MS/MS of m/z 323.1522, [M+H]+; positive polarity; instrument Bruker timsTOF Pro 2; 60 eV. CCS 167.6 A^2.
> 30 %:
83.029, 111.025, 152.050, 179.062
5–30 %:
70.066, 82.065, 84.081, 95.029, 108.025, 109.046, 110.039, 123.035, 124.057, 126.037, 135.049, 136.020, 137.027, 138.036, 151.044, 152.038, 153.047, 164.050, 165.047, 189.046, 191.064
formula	C15H19FN4O3
smiles	CN(CC(N)=O)CC1CN(c2nc3cc(F)ccc3o2)CCO1
name	2-({[4-(5-fluoro-1,3-benzoxazol-2-yl)morpholin-2-yl]methyl}(methyl)amino)acetamide
